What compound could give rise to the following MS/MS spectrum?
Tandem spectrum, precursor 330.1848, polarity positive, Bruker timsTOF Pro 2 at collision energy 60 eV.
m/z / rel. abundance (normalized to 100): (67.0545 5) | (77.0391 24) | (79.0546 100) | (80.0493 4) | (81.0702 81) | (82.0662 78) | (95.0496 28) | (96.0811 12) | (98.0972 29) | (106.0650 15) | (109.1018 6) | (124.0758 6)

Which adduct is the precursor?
[M+H]+
Molecular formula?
C15H27N3O3S
Report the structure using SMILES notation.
NS(=O)(=O)CC1CCN(C(=O)NCC2(C3CC3)CCC2)CC1
State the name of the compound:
N-[(1-cyclopropylcyclobutyl)methyl]-4-(sulfamoylmethyl)piperidine-1-carboxamide
